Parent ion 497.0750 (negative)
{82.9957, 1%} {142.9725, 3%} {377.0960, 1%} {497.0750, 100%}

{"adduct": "[M-H]-", "neutral_mass": "498.0839", "formula": "C25H23ClN2O3S2", "smiles": "O=C1CC(c2ccc(N3CCOCC3)cc2)(c2ccsc2)NC(=O)C1Sc1ccccc1Cl", "instrument": "Orbitrap ID-X", "collision_energy": "stepped or merged NCE 20/45/60"}
